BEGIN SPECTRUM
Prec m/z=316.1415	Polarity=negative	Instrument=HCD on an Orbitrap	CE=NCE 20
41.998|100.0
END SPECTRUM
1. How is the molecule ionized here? [M-H]-
2. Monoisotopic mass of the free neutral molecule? 317.1488
3. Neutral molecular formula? C15H19N5O3
4. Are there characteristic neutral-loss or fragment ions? 41.998 = cyanate
5. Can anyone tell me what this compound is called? 3-[2-(MORPHOLIN-4-YL)PYRIDIN-4-YL]-N-(PROPAN-2-YL)-1,2,4-OXADIAZOLE-5-CARBOXAMIDE
6. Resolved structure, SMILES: CC(C)NC(=O)c1nc(-c2ccnc(N3CCOCC3)c2)no1
